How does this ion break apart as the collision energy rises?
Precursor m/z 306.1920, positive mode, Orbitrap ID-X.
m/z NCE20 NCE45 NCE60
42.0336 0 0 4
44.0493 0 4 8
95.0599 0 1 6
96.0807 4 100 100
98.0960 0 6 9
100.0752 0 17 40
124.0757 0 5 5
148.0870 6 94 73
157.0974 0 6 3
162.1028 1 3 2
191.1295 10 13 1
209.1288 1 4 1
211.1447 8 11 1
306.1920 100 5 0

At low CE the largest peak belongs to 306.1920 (C15H24N5O2+); by high CE, 96.0807 (C6H10N+) is largest.
- Precursor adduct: [M+H]+
- Give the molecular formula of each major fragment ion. 211.1447 C11H19N2O2+, 191.1295 C10H15N4+, 148.0870 C8H10N3+, 100.0752 C5H10NO+, 96.0807 C6H10N+
- Formula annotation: C15H23N5O2
- Deduced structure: O=C(CN1CCC(Nc2ccncn2)CC1)N1CCOCC1
